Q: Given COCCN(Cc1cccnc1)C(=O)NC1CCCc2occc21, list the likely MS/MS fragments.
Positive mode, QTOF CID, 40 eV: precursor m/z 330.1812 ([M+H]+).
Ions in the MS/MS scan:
{"mz": [77.039,91.055,92.050,93.070,94.066,103.055,109.076,121.065,135.092,161.071,167.119,178.098],
 "intensity": [6,8,40,9,27,10,2,100,6,3,9,6],
 "assignment": ["C6H5+","C7H7+","C6H6N+","C7H9+","C6H8N+","C8H7+","C6H9N2+","C8H9O+","C8H11N2+","C9H9N2O+","C9H15N2O+","C9H12N3O+"]}
